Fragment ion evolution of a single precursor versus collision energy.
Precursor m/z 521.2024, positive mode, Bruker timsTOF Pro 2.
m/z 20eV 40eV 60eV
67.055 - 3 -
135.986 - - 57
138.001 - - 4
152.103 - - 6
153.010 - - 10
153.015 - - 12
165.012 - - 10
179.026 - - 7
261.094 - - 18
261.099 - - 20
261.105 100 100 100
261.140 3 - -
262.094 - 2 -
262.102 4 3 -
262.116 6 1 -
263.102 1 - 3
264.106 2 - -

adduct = [2M+H]+
formula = C14H16N2OS
smiles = N#Cc1ccsc1C(=O)N1CC2CCCCC2C1
